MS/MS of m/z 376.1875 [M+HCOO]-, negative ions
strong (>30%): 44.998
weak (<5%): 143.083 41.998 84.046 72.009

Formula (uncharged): C18H25N3O3
The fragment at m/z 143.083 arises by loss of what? C13H15NO3
2D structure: c12cc(C)ccc1CC(C)C2NC(=O)NCC1CCC(C(N)=O)O1
Instrument: Orbitrap ID-X
CE: 60% (normalized)
